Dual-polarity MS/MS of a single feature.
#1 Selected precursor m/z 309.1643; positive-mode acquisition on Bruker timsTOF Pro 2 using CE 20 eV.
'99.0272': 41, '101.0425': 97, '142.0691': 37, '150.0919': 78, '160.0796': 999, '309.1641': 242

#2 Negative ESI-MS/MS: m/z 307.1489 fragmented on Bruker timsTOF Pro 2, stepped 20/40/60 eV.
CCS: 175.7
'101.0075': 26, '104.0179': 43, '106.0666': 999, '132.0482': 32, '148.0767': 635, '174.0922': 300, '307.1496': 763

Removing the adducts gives 308.1570 from 309.1643 as [M+H]+, 308.1562 from 307.1489 as [M-H]-.
FORMULA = C16H24N2O2S
FRAGMENTS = from the [M+H]+ precursor, 160.0796 C7H14NOS+, 150.0919 C9H12NO+, 142.0691 C7H12NS+, 101.0425 C5H9S+, 99.0272 C5H7S+
SMILES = Cc1cccc(NC(=O)CC(C)NCC2(O)CCSC2)c1
